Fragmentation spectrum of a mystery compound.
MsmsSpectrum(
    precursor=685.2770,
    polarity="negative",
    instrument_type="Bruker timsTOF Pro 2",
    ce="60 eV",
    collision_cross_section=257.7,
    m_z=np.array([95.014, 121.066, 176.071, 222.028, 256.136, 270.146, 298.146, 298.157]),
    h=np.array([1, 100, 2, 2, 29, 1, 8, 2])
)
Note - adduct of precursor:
[2M-H]-
Monoisotopic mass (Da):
343.1420
What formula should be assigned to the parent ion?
C38H41N2O10-
Fragmentation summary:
298.146 C18H20NO3-, 256.136 C16H18NO2-, 121.066 C8H9O-
State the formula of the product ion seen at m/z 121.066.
C8H9O-
Elemental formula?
C19H21NO5
Equivalents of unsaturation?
10
Does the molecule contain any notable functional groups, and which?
carboxylic acid; amide; benzene ring; piperidine; furan
In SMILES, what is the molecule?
Cc1cccc(C)c1OC1CCN(C(=O)c2ccc(C(=O)O)o2)CC1
